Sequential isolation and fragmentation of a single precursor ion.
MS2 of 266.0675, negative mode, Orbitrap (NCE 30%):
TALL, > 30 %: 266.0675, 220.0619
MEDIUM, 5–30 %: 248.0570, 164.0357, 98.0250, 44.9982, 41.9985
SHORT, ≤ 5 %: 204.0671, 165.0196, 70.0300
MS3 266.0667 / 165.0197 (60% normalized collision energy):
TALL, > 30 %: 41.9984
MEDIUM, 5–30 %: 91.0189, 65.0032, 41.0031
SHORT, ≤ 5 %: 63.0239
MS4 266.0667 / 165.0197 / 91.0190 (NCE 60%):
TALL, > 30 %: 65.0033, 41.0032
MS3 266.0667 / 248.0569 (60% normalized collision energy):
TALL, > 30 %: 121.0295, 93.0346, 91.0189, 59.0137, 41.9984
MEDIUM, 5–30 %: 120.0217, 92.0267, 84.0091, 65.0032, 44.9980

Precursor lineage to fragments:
C12H12NO6-, minus H2O gives C12H10NO5-
Give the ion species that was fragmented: [M-H]-
Chemical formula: C12H13NO6
Structure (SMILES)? CC(O)(CNC(=O)c1ccc2c(c1)OCO2)C(=O)O
